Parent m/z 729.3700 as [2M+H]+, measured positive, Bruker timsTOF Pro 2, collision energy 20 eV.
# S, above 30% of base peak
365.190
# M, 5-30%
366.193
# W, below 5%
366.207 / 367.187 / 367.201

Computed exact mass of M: 364.1821. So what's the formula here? C19H28N2O3S.
